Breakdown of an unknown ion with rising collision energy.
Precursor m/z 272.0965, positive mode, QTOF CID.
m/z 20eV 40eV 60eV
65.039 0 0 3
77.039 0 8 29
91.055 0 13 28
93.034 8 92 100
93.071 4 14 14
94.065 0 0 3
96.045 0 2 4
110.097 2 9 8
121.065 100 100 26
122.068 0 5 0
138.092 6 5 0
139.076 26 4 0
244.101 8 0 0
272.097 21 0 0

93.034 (C6H5O+) becomes the base peak at high energy, while 121.065 (C8H9O+) holds that role at low energy.
{"adduct": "[M+H-H2O]+", "fragments": "139.076 C8H11O2+, 121.065 C8H9O+, 93.071 C7H9+, 93.034 C6H5O+, 91.055 C7H7+, 77.039 C6H5+", "formula": "C12H19NO5S", "smiles": "CC(C(=O)NC1C2CCC(C2)C1C(=O)O)S(C)(=O)=O", "name": "rac-(1R,2S,3R,4S)-3-(2-methanesulfonylpropanamido)bicyclo[2.2.1]heptane-2-carboxylic acid"}
